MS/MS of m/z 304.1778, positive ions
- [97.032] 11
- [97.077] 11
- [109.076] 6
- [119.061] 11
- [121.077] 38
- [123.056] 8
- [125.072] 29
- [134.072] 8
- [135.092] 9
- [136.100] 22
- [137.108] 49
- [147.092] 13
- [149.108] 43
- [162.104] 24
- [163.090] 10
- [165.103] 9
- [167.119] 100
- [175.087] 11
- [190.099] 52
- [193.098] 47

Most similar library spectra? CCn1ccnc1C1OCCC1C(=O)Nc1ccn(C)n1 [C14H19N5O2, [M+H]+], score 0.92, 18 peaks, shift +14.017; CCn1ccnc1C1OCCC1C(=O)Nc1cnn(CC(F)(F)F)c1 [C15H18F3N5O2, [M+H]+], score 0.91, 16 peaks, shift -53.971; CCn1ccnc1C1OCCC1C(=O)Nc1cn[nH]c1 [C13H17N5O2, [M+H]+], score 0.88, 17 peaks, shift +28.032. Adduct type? [M+H]+. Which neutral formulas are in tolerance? C10H24F3N5S (+0.2 ppm), C15H21N5O2 (+3.3 ppm), C15H29NOS2 (+4.8 ppm), C10H21F4N5O (+7.6 ppm); 16 CHNOPSFCl formulas within 10 ppm. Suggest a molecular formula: C15H21N5O2. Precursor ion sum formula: C15H22N5O2+. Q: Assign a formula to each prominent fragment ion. 193.098 C10H13N2O2+, 190.099 C10H12N3O+, 167.119 C9H15N2O+, 162.104 C9H12N3+, 149.108 C9H13N2+, 137.108 C8H13N2+, 125.072 C6H9N2O+, 121.077 C7H9N2+. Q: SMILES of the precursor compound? n1(CC)cc(NC(=O)C2CCOC2c2nccn2CC)cn1. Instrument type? Bruker timsTOF Pro 2. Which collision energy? 40 eV. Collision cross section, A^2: 176.5.
